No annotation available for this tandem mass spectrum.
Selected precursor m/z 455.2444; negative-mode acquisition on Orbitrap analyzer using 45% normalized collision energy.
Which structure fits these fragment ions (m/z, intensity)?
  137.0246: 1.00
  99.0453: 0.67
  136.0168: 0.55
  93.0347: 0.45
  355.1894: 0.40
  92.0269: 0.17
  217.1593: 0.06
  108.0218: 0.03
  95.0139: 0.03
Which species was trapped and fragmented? [M-H]-. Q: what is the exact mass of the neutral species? 456.2512. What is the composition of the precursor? C27H35O6-. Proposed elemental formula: C27H36O6. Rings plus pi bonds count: 10. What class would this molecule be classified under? Sesquiterpenoids. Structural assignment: CC=C(C)C(=O)OC1C=C(C)CC(OC(=O)c2ccc(O)cc2)C2C1(C)CCC2(O)C(C)C. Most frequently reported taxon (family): Apiaceae.
